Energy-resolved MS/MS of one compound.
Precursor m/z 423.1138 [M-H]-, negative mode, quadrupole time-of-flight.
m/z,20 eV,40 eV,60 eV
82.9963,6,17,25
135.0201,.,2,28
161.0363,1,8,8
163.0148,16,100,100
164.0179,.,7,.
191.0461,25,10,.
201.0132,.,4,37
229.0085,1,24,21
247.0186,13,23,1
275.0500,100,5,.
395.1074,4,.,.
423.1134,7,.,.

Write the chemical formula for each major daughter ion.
247.0186 C11H7N2O3S-, 229.0085 C11H5N2O2S-, 201.0132 C10H5N2OS-, 191.0461 C9H7N2O3-, 82.9963 C4H3S-
Q: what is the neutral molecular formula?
C21H20N4O4S
Top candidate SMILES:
C#CCCC1(CCC(=O)Nc2cc3c(cc2NC(=O)c2cccs2)OCCO3)N=N1
